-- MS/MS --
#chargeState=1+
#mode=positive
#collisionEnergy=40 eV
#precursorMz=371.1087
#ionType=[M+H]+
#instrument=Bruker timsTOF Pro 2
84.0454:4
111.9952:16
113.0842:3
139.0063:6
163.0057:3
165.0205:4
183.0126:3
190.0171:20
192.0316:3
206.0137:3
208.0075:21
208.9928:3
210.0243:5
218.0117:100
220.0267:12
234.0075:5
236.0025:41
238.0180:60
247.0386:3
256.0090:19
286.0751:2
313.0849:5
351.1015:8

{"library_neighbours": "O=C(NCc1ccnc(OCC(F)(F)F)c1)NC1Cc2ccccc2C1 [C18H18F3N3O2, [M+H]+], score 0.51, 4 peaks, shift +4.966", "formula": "C16H17ClF2N4O2", "fragments": "351.1015 C16H17ClFN4O2+, 256.0090 C10H5ClF2N3O+, 238.0180 C10H6ClFN3O+, 236.0025 C10H4ClFN3O+, 220.0267 C10H7ClN3O+, 218.0117 C10H5ClN3O+, 208.0075 C9H4ClFN3+, 190.0171 C9H5ClN3+", "smiles": "CCC1CN(C(=O)c2cnn(-c3ncccc3Cl)c2C(F)F)CC1O"}
